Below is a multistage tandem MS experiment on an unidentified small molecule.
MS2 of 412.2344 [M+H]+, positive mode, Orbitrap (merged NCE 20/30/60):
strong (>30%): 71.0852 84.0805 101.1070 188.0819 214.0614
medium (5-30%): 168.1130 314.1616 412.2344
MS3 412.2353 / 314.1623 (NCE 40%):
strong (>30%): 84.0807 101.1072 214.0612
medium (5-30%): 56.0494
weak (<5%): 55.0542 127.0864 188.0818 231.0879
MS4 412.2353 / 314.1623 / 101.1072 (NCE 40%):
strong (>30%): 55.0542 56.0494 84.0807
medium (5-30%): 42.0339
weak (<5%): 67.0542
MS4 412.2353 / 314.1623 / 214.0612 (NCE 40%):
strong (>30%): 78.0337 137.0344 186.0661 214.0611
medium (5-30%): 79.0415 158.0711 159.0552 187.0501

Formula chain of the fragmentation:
C22H30N5O3+, minus C6H10O gives C16H20N5O2+, minus C11H7N3O2 gives C5H13N2+
C22H30N5O3+, minus C6H10O gives C16H20N5O2+, minus C5H12N2 gives C11H8N3O2+
FORMULA	C22H29N5O3
SMILES	CCC(CC)C(=O)N1CCC(NC(=O)Nc2ccc(Oc3cccnc3)nc2)CC1
